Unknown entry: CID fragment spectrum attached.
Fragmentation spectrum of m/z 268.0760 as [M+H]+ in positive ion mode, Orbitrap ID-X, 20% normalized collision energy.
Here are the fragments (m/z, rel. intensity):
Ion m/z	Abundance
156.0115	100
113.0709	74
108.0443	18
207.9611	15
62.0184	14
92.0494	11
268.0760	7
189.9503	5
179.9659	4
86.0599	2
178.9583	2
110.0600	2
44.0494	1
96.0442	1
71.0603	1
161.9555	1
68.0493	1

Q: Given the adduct [M+H]+, what is the neutral mass? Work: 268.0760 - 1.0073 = 267.0687 Da.
For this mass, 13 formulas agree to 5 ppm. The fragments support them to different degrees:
C8H14FN3O4S -0.7 ppm, 90%
C9H18NO4PS -2.6 ppm, 60%
C11H13N3O3S +3.6 ppm, 90%
Fragment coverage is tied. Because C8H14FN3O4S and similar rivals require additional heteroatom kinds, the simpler C11H13N3O3S is chosen (+3.6 ppm; RDBE 7).
Candidate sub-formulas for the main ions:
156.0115 C6H6NO2S+, loss of C5H8N2O
113.0709 C5H9N2O+, loss of C6H5NO2S
92.0494 C6H6N+, loss of C5H8N2O3S
Give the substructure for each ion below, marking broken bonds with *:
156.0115 *S(=O)(=O)c1ccc(N)cc1
113.0709 *Nc1onc(C)c1C
92.0494 *c1ccc(N)cc1
Thus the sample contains sulfisoxazole (C11H13N3O3S), drawn as Cc1noc(NS(=O)(=O)c2ccc(N)cc2)c1C.
